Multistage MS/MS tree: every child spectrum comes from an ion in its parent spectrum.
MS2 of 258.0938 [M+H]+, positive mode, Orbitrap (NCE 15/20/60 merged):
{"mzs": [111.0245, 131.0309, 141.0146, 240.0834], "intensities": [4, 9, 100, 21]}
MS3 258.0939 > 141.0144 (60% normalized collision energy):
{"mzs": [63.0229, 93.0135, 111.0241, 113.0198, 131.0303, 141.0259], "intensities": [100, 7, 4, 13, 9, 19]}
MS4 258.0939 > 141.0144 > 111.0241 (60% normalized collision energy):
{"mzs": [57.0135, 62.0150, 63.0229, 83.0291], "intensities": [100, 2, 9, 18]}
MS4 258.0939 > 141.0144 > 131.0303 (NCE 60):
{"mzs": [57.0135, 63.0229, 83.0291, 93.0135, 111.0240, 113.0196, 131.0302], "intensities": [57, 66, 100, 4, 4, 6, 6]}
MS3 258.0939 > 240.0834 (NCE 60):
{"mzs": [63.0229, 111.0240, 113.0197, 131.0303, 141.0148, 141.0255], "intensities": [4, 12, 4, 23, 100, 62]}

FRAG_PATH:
C12H14F2NO3+ -(C5H11NO2)-> C7H3F2O+
C12H14F2NO3+ -(H2O)-> C12H12F2NO2+
FORMULA: C12H13F2NO3
SMILES: C(CCCNC(=O)c1cc(F)ccc1F)C(=O)O
